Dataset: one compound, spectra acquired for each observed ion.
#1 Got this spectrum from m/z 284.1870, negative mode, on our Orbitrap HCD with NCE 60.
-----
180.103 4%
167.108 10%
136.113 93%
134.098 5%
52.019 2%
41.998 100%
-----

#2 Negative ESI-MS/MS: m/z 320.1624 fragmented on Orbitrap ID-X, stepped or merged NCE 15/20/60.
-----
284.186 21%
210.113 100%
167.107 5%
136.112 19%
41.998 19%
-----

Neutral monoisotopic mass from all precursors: 285.1943 from 284.1870 as [M-H]-, 285.1930 from 320.1624 as [M+Cl]-.
- Deduce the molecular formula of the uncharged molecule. C15H27NO4
- Note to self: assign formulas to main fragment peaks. from the [M-H]- precursor, 180.103 C10H14NO2-; 167.108 C10H15O2-; 136.113 C9H14N-; 134.098 C9H12N-; 41.998 CNO-
- Candidate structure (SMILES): CC(C)(C)OC(=O)NC(CCC1CCCCC1)C(=O)O
- Which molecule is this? N-Boc-(R)-2-amino-4-cyclohexylbutanoic acid
